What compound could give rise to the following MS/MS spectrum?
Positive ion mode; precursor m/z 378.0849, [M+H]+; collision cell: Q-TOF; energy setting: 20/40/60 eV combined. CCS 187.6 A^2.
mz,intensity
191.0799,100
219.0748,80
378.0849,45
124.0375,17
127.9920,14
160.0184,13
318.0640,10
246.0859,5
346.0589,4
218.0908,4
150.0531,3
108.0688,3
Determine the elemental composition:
C13H14F3N5O3S
Which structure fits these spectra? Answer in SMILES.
COC(=O)c1nsc(NC(=O)Cc2c(C)nn(CC(F)(F)F)c2C)n1
